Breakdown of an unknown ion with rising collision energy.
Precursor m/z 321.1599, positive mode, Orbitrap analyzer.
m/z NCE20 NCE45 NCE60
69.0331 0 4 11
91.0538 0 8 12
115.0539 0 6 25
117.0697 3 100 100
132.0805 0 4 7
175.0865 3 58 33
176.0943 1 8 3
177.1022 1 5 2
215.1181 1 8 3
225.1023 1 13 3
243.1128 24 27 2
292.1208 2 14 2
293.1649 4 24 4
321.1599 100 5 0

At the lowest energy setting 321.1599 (C20H21N2O2+) is the base peak; at the highest, 117.0697 (C9H9+) is.
1. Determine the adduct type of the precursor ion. [M+H]+
2. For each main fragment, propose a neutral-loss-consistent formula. 293.1649 C19H21N2O+, 292.1208 C18H16N2O2+, 243.1128 C14H15N2O2+, 225.1023 C14H13N2O+, 175.0865 C10H11N2O+, 117.0697 C9H9+, 115.0539 C9H7+, 91.0538 C7H7+
3. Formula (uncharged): C20H20N2O2
4. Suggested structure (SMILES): O=C1CCCN1c1ccc(NC(=O)C2(c3ccccc3)CC2)cc1
